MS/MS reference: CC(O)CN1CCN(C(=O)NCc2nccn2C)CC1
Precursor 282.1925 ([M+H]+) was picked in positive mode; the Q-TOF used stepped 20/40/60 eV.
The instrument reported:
strong (>30%): 95.0608 138.0665 145.1339
weak (<5%): 98.0967 127.1234
CCS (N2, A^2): 172.4
